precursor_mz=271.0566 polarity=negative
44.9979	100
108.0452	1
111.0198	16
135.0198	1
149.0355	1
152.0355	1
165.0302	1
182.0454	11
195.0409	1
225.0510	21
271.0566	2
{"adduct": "[M+HCOO]-", "neutral_mass": "226.0590", "candidate_formulas": "C7H12F2N2O2S (-1.6 ppm), C9H10N2O5 (-2.5 ppm), C10H11FN2OS (+3.5 ppm); 8 CHNOPSFCl formulas within 5 ppm", "formula": "C9H10N2O5", "fragments": "225.0510 C9H9N2O5-, 182.0454 C8H8NO4-, 111.0198 C4H3N2O2-", "rdbe": "6", "smiles": "O=c1ccn2c(n1)OC1C(O)C(CO)OC12", "name": "(6S)-5-hydroxy-4-(hydroxymethyl)-3,7-dioxa-1,9-diazatricyclo(6.4.0.02,6)dodeca-8,11-dien-10-one", "instrument": "Orbitrap ID-X", "collision_energy": "NCE 20"}
